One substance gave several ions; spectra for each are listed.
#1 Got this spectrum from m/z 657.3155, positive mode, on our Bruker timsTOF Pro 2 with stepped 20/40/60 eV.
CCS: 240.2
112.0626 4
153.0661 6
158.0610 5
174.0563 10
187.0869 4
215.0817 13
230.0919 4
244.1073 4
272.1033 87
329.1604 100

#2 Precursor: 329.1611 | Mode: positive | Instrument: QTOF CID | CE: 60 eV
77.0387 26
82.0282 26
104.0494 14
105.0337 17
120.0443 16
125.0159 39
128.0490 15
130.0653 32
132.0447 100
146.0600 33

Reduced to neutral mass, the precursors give 328.1541 from 657.3155 as [2M+H]+; 328.1538 from 329.1611 as [M+H]+.
FORMULA: C17H20N4O3
FRAGMENTS: from the [M+H]+ precursor, 146.0600 C9H8NO+; 132.0447 C8H6NO+; 130.0653 C9H8N+; 82.0282 C4H4NO+; 77.0387 C6H5+
SMILES: Cn1c(CNc2ccccc2C(=O)NC2CC2)cc(=O)n(C)c1=O
